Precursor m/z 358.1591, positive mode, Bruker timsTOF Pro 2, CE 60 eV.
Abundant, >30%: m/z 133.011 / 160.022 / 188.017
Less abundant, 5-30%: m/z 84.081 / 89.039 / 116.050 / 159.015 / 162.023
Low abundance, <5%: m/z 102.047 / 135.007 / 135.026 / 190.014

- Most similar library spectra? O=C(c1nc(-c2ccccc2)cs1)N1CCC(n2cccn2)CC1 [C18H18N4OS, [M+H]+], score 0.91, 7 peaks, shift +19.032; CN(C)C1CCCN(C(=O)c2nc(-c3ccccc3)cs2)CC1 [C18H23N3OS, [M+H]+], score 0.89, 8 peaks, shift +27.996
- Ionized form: [M+H]+
- Possible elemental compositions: C14H26F3N3S2 (-0.6 ppm), C16H24FN3O3S (-1.2 ppm), C19H23N3O2S (+2.0 ppm); 67 CHNOPSFCl formulas within 10 ppm
- MolecularFormula: C19H23N3O2S
- Assign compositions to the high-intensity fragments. 188.017 C10H6NOS+, 160.022 C9H6NS+, 159.015 C9H5NS+, 84.081 C5H10N+
- SMILES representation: CC(C)N1C(=O)CN(C(=O)c2nc(-c3ccccc3)cs2)CC1(C)C
- What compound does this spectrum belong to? 6,6-dimethyl-4-(4-phenyl-1,3-thiazole-2-carbonyl)-1-(propan-2-yl)piperazin-2-one
